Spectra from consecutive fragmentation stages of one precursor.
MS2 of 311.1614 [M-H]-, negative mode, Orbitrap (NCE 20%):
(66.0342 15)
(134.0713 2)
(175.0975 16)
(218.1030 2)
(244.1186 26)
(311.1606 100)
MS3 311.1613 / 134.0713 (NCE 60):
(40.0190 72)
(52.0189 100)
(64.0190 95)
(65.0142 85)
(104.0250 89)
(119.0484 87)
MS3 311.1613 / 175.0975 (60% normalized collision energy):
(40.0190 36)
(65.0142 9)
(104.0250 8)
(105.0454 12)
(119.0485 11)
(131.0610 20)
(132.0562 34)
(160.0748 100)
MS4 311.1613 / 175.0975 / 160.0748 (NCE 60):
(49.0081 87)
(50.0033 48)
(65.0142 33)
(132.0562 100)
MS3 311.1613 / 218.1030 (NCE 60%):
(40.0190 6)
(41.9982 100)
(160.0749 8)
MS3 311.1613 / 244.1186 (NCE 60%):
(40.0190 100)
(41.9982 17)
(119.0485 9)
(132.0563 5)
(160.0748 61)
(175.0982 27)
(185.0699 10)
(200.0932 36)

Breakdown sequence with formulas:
C16H19N6O-, minus C7H8N2O gives C9H11N4-, minus CH3 gives C8H8N4-
C16H19N6O-, minus C6H7N gives C10H12N5O-
C16H19N6O-, minus C4H5N gives C12H14N5O-
- Formula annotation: C16H20N6O
- Structural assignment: Cc1nn(C)c(C)c1-c1cc(C(=O)NCCn2cccc2)[nH]n1
